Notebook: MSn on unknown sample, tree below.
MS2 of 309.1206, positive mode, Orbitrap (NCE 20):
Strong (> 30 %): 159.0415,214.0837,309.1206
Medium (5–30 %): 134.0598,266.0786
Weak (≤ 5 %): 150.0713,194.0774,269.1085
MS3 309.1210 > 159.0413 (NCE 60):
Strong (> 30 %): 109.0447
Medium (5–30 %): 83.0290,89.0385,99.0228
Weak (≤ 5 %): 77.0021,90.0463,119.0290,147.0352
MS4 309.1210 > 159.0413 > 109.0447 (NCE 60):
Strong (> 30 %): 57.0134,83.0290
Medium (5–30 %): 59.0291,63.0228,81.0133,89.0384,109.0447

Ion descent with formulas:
C16H16F3N2O+ -(C8H10N2O)-> C8H6F3+ -(CF2)-> C7H6F+
Question: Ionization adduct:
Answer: [M+H]+
Question: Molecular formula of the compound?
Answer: C16H15F3N2O
Question: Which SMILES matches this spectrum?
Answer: FC(F)(F)c1ccccc1CN1CC(Oc2ccncc2)C1
Question: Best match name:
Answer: 4-[(1-{[2-(trifluoromethyl)phenyl]methyl}azetidin-3-yl)oxy]pyridine
